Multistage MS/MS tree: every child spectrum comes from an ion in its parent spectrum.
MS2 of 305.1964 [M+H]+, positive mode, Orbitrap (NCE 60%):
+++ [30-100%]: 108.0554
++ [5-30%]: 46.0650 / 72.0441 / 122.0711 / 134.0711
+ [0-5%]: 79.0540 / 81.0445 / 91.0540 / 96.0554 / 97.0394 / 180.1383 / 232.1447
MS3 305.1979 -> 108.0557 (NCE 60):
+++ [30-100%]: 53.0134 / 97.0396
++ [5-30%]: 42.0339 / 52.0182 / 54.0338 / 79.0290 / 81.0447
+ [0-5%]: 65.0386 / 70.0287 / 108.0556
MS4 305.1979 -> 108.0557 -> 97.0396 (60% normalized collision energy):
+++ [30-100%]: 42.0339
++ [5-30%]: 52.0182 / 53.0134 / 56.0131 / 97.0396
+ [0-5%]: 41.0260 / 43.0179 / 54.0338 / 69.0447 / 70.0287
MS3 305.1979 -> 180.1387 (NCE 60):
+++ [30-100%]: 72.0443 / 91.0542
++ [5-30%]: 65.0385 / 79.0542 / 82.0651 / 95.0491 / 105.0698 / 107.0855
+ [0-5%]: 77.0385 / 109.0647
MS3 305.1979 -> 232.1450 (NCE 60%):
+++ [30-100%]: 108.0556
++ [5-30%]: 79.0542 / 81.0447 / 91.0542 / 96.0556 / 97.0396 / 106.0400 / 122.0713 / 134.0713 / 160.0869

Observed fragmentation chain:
C16H25N4O2+ -(C11H19NO2)-> C5H6N3+
C16H25N4O2+ -(C5H7N3O)-> C11H18NO+
C16H25N4O2+ -(C3H7NO)-> C13H18N3O+
formula	C16H24N4O2
smiles	CN(C)C(=O)C1CCC(C2CCN(c3ncccn3)CC2)O1
